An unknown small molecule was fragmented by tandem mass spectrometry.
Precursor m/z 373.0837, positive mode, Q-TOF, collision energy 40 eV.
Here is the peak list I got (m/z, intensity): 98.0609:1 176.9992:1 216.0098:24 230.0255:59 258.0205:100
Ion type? [M+H]+. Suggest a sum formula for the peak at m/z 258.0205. C11H7F3NOS+. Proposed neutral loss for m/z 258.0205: C5H9NO2. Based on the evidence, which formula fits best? C16H15F3N2O3S. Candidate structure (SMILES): O=C(O)C1CCN(C(=O)CCc2nc3cc(C(F)(F)F)ccc3s2)C1.
